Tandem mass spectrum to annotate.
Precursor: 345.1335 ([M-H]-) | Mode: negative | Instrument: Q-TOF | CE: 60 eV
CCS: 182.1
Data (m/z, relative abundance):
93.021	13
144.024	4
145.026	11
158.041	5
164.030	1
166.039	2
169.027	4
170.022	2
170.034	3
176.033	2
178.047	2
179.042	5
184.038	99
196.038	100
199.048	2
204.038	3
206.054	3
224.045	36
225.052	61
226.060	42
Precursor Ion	C18H16F3N4-
Fragments	226.060 C10H7F3N3-, 224.045 C10H5F3N3-, 184.038 C9H5F3N-, 145.026 C7H4F3-, 93.021 C3HN4-
Formula	C18H17F3N4
Groups	secondary amine; benzene ring; trifluoromethyl
Smiles	Cc1ccccc1CNC(c1cccc(C(F)(F)F)c1)c1nnc[nH]1
